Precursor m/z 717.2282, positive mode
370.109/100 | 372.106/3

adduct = [2M+Na]+
formula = C18H21NO4S
fragments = 370.109 C18H21NNaO4S+
rdbe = 9
instrument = Bruker timsTOF Pro 2
collision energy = 40 eV
ccs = 266.1
